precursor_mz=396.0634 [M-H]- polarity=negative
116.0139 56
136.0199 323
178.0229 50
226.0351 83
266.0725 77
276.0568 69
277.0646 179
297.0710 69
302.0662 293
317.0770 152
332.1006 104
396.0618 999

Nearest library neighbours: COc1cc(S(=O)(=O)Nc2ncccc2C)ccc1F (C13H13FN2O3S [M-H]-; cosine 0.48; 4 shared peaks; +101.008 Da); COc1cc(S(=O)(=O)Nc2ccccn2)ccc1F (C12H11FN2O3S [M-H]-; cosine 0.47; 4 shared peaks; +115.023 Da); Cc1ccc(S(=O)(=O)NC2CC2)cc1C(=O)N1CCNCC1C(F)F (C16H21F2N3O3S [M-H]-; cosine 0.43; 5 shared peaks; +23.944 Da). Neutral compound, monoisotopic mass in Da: 397.0708. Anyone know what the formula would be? C17H14F3N3O3S. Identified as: Deracoxib. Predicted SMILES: COc1ccc(-c2cc(C(F)F)nn2-c2ccc(S(N)(=O)=O)cc2)cc1F. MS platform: Orbitrap ID-X, MSn scans merged into one pseudo-MS2. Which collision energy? NCE 20/40/45/60 merged.
